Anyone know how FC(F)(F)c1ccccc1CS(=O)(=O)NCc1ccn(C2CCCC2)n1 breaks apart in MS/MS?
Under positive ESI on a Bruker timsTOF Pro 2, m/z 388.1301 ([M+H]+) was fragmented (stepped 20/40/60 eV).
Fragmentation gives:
BIG PEAKS (above 30% of base peak) | 81.046, 149.108
MID-SIZE PEAKS (5-30%) | 159.043 [C8H6F3+], 388.131 [C17H21F3N3O2S+]
SMALL PEAKS (below 5%) | 109.046
